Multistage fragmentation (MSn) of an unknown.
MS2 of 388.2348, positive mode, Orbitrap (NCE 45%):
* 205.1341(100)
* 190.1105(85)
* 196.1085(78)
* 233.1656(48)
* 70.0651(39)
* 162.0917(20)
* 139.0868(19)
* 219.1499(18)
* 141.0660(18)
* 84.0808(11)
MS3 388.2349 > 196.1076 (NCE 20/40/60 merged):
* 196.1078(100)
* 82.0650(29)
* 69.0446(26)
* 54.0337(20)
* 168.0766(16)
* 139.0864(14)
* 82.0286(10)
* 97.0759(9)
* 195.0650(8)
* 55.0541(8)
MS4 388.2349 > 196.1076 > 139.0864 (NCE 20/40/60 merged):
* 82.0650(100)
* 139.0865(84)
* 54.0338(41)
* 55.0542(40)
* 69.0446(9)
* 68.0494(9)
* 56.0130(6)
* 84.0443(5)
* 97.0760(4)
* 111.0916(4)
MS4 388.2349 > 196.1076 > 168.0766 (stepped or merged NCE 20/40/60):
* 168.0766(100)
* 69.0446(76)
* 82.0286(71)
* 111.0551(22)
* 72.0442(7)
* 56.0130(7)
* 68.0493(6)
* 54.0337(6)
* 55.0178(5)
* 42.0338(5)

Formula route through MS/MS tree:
C20H30N5O3+ -(C11H16N2O)-> C9H14N3O2+ -(C2H3NO)-> C7H11N2O+
C20H30N5O3+ -(C11H16N2O)-> C9H14N3O2+ -(C2H4)-> C7H10N3O2+
- Selected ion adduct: [M+H]+
- Provide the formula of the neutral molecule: C20H29N5O3
- Chemical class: Organoheterocyclic compounds > Diazinanes > Piperazines
- Which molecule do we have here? urapidil
- Any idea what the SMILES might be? COc1ccccc1N1CCN(CCCNc2cc(=O)n(C)c(=O)n2C)CC1
